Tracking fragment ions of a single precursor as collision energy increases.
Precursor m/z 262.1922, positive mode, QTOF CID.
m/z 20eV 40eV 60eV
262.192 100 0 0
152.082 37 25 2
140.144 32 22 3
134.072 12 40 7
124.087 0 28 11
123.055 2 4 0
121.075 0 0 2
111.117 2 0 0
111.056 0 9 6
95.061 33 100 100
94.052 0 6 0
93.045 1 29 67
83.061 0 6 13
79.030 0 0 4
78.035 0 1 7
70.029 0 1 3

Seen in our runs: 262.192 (C15H24N3O+) tops the low-energy scan, 95.061 (C5H7N2+) tops the high-energy scan.
Q: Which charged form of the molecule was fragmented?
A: [M+H]+
Q: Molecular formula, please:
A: C15H23N3O
Q: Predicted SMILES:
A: Cc1nccc(C(=O)N(C)C2CCCCCCC2)n1
